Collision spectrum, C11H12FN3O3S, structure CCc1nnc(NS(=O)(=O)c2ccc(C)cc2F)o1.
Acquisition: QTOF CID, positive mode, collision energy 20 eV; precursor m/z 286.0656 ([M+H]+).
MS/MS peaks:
peak 109.0458 / 8 [C7H6F+]
peak 125.0405 / 11
peak 137.0517 / 4
peak 173.0075 / 100 [C7H6FO2S+]
peak 286.0664 / 67 [C11H13FN3O3S+]
